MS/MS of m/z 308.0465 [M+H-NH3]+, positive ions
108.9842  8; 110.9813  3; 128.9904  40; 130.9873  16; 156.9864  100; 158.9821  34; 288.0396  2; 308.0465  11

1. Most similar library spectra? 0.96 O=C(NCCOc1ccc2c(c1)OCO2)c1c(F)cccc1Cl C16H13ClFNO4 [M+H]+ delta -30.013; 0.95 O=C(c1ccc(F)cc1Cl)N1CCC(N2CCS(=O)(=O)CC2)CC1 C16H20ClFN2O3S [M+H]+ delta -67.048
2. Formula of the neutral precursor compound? C13H13ClF4N2O
3. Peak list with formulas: 156.9864 C7H3ClFO+, 128.9904 C6H3ClF+, 108.9842 C6H2Cl+
4. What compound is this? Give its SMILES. NC1CCC(C(F)(F)F)N(C(=O)c2cccc(F)c2Cl)C1
5. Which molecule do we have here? 1-(2-chloro-3-fluorobenzoyl)-6-(trifluoromethyl)piperidin-3-amine
6. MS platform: Bruker timsTOF Pro 2
7. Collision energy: 20/40/60 eV combined
8. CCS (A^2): 152.5
